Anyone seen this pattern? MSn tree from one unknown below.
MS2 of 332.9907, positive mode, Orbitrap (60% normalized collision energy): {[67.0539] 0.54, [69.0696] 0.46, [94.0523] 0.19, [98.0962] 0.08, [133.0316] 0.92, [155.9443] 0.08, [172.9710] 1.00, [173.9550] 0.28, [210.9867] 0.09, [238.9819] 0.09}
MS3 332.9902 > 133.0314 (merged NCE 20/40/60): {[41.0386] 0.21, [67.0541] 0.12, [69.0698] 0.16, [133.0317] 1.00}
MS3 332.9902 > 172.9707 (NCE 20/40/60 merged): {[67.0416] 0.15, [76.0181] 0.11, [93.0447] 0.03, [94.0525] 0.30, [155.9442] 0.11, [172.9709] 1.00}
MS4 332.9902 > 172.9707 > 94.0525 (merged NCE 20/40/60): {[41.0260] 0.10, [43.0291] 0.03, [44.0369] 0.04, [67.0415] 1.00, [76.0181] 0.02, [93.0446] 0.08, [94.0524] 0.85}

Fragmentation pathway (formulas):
C11H14BrN2O3S+ -(C6H5BrN2O)-> C5H9O2S+
C11H14BrN2O3S+ -(C6H8O3S)-> C5H6BrN2+ -(Br)-> C5H6N2+
Q: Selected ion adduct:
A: [M+H]+
Q: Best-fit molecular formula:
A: C11H13BrN2O3S
Q: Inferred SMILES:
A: c1(Br)ccc(NC(=O)CC2CCS(=O)(=O)C2)nc1
Q: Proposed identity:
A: N-(5-bromopyridin-2-yl)-2-(1,1-dioxo-1lambda6-thiolan-3-yl)acetamide
